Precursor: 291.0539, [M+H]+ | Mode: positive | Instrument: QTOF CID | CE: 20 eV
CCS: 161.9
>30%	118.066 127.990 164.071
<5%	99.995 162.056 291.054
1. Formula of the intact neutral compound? C14H11ClN2O3
2. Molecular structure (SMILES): O=C(O)C1CN(C(=O)c2cc(Cl)c[nH]2)c2ccccc21
